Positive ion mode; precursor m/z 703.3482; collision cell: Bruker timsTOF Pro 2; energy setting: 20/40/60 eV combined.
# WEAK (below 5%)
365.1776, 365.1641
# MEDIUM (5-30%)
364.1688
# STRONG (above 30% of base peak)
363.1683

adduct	[2M+Na]+
formula	C20H24N2O3
